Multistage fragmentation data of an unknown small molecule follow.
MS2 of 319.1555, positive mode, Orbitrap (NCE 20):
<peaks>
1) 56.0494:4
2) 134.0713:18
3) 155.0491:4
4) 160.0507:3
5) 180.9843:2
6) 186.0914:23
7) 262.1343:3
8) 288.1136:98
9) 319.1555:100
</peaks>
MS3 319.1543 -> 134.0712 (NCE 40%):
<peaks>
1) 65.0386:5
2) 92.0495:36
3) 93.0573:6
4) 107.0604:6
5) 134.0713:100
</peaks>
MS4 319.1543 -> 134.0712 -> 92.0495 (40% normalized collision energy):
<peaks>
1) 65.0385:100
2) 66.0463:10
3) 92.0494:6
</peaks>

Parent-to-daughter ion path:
C19H19N4O+ -(C12H11NO)-> C7H8N3+ -(CH2N2)-> C6H6N+
Question: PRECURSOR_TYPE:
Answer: [M+H]+
Question: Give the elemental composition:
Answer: C19H18N4O
Question: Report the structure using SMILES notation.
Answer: c1(C2C(C(=O)NC)=C(C)Nc3nc4ccccc4n32)ccccc1
